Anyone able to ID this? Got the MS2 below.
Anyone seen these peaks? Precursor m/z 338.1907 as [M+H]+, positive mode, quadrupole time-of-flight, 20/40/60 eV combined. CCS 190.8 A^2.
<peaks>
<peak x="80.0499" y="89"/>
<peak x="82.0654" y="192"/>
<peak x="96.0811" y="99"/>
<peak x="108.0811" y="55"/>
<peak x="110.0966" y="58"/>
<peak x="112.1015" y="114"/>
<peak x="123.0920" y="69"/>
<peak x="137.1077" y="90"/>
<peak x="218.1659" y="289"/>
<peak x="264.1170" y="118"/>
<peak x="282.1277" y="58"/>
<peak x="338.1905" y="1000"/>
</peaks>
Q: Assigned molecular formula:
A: C17H27N3O2S
Q: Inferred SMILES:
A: CN1C2CCC1CN(c1ccc(S(=O)(=O)C(C)(C)C)nc1)CC2
